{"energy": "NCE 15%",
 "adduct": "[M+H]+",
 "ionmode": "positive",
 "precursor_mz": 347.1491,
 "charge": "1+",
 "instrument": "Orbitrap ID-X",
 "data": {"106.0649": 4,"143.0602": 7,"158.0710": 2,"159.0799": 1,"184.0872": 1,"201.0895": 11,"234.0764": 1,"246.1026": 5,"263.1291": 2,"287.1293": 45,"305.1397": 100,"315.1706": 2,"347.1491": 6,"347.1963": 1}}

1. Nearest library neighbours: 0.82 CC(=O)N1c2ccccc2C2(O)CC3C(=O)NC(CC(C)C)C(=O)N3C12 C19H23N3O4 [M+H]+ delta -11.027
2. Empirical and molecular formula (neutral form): C20H18N4O2
3. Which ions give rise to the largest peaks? 305.1397 C18H17N4O+, 287.1293 C18H15N4+, 201.0895 C11H11N3O+
4. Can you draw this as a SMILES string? N1(C(C)=O)C(c2ccccc2)N(C(C)=O)c2nc(-c3ccccc3)cn21
